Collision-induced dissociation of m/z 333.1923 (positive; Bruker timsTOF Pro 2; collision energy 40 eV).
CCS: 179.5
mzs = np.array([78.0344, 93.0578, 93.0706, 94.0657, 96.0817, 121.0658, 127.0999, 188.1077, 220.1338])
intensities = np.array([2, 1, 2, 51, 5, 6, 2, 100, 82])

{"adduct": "[M+H]+", "formula": "C17H24N4O3", "smiles": "CCn1c(C2CC(OC)CN2CCOc2ccccc2)n[nH]c1=O"}
